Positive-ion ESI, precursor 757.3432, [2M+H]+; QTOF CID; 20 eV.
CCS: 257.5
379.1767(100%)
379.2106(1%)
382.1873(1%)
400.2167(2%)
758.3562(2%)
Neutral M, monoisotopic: 378.1692. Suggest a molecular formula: C21H22N4O3. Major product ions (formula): 379.1767 C21H23N4O3+.
